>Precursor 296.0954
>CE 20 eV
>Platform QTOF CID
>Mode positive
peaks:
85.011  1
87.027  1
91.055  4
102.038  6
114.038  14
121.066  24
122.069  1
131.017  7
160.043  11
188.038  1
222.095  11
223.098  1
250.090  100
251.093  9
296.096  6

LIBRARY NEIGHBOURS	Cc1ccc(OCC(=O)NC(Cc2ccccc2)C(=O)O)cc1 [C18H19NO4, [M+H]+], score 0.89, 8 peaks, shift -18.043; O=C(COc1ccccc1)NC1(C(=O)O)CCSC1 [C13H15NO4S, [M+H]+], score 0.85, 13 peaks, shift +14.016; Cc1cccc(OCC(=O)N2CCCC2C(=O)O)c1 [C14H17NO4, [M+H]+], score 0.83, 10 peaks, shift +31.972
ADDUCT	[M+H]+
FORMULA	C14H17NO4S
SMILES	Cc1ccccc1OCC(=O)NC1(C(=O)O)CCSC1
NAME	3-[2-(2-methylphenoxy)acetamido]thiolane-3-carboxylic acid
